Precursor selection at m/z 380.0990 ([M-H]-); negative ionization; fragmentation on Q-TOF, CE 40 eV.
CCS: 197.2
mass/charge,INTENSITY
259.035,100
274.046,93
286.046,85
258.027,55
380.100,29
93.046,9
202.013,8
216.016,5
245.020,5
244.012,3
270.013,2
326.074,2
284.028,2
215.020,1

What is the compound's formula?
C19H16FN5OS
Ion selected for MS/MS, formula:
C19H15FN5OS-
Name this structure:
6-(4-fluorophenyl)-2-({1H,4H,5H,6H,7H-pyrazolo[3,4-c]pyridin-6-yl}methyl)-3H,4H-thieno[3,2-d]pyrimidin-4-one
Elucidated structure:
O=c1[nH]c(CN2CCc3cn[nH]c3C2)nc2cc(-c3ccc(F)cc3)sc12
